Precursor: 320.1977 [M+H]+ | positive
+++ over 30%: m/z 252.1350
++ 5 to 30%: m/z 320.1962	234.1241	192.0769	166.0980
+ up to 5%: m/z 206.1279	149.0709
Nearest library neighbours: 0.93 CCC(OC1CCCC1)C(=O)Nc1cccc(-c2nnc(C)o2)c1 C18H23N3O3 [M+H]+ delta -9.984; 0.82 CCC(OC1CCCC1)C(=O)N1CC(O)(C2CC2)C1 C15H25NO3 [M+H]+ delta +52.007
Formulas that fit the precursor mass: C15H30NO4P (-2.6 ppm), C17H25N3O3 (+2.6 ppm), C12H25F4N3O2 (+6.7 ppm), C14H29N3O3S (-8.0 ppm), C17H28ClF2N (+8.1 ppm); 17 CHNOPSFCl formulas within 10 ppm
What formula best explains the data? C17H25N3O3
Proposed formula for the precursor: C17H26N3O3+
Proper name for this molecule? 7-[2-(cyclopentyloxy)butanoyl]-3-methyl-3H,4H,5H,6H,7H,8H-pyrido[3,4-d]pyrimidin-4-one
Deduced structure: CCC(OC1CCCC1)C(=O)N1CCc2c(ncn(C)c2=O)C1
Instrument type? Bruker timsTOF Pro 2
Collision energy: 20 eV
CCS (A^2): 179.3
